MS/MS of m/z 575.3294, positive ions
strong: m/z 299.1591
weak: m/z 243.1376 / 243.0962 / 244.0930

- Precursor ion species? [2M+Na]+
- From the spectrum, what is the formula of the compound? C13H20N6O
- Which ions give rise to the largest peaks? 299.1591 C13H20N6NaO+
- Annotation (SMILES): Cc1nn(C(C)(C)C)cc1C(=O)N(C)Cc1nnc[nH]1
- MS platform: Bruker timsTOF Pro 2
- Energy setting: 60 eV
- CCS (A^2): 246.0
